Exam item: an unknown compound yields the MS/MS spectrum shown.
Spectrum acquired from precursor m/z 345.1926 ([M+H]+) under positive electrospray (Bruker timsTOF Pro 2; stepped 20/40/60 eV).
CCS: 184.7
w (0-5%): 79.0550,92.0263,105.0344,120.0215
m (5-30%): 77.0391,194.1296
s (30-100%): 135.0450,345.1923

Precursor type [M+H]+; M(neutral) = 345.1926 - 1.0073 = 344.1853 Da.
Q: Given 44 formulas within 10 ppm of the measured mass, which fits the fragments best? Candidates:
C11H24N10OS -0.6 ppm, 100%
C18H24N4O3 +1.4 ppm, 100%
C15H25FN4O4 -1.9 ppm, 100%
Fragment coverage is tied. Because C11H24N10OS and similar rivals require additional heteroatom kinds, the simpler C18H24N4O3 is chosen (+1.4 ppm; RDBE 9).
How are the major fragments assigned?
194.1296 C10H16N3O+, loss of C8H9NO2
135.0450 C8H7O2+, loss of C10H18N4O; methylenedioxybenzyl or methoxybenzoyl
92.0263 C4H2N3+, loss of C14H23NO3
77.0391 C6H5+, loss of C12H20N4O3; phenyl
Possible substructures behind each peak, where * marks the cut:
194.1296 *C1CCCCC1Cc1n[nH]c(=O)n1C
135.0450 *C(=O)c1ccccc1OC
77.0391 *c1ccccc1*
The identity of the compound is COc1ccccc1C(=O)NC1CCCCC1Cc1n[nH]c(=O)n1C, formula C18H24N4O3.
